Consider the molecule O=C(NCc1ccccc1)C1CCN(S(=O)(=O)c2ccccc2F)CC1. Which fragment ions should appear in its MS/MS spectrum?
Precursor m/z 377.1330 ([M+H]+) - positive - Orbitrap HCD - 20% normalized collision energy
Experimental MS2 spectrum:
91.0539  100 = C7H7+; 108.0805  20 = C7H10N+; 188.0175  9 = C7H7FNO2S+; 240.0489  12 = C11H11FNO2S+; 242.0646  53 = C11H13FNO2S+; 270.0595  25 = C12H13FNO3S+; 285.0706  29 = C12H14FN2O3S+; 377.1329  11 = C19H22FN2O3S+
